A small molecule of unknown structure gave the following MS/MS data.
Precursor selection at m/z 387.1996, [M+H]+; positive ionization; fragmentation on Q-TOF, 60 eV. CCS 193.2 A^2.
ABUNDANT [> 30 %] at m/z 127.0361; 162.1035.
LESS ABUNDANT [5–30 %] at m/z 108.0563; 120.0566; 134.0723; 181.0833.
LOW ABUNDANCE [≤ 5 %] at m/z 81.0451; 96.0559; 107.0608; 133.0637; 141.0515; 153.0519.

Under [M+H]+, neutral M equals 387.1996 - 1.0073 = 386.1923 Da.
Against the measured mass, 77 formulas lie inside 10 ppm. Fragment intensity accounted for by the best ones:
C16H30N6OS2 +0.2 ppm, 100%
C16H22N10O2 -1.0 ppm, 100%
C21H24F2N4O +1.3 ppm, 100%
C18H25F3N4O2 -1.6 ppm, 100%
C15H26N6O6 +2.4 ppm, 100%
No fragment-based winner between C21H24F2N4O and C16H22N10O2; C21H24F2N4O is assigned (+1.3 ppm, RDBE 11).
Interpreting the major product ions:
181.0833 C11H11F2+, loss of C10H14N4O
153.0519 C9H7F2+, loss of C12H18N4O
127.0361 C7H5F2+, loss of C14H20N4O
Formula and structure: C21H24F2N4O; C1CCCC1(C(=O)NCC1CCCN1c1cccnn1)c1cc(F)cc(F)c1
